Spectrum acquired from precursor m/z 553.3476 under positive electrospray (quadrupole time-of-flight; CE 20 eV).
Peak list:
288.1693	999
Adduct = [2M+Na]+
Neutral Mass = 265.1790
Formula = C14H23N3O2
